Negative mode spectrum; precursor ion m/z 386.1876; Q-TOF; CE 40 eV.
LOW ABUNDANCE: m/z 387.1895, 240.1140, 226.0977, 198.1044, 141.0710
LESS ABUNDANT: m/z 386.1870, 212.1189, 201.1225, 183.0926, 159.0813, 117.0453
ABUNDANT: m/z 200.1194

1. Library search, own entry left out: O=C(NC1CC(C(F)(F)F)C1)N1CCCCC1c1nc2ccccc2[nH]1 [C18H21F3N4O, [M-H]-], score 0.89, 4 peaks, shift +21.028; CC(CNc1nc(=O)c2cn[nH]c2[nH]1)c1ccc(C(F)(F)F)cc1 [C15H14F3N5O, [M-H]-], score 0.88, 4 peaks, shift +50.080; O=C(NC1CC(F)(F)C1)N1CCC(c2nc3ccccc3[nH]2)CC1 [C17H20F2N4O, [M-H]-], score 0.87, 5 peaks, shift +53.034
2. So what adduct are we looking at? [M-H]-
3. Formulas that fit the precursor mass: C24H25N3O2 (+0.5 ppm), C15H32Cl2FN5O (-5.0 ppm), C21H26F5N (-9.5 ppm); 72 CHNOPSFCl formulas within 10 ppm
4. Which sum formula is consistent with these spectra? C24H25N3O2
5. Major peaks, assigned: 212.1189 C13H14N3-; 200.1194 C12H14N3-; 183.0926 C12H11N2-; 159.0813 C11H11O-; 117.0453 C7H5N2-
6. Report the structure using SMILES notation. O=C(C1CC12CCOc1ccccc12)N1CCCCC1c1nc2ccccc2[nH]1
7. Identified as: 2-[1-({2,3-dihydrospiro[1-benzopyran-4,1'-cyclopropan]-3'-yl}carbonyl)piperidin-2-yl]-1H-1,3-benzodiazole
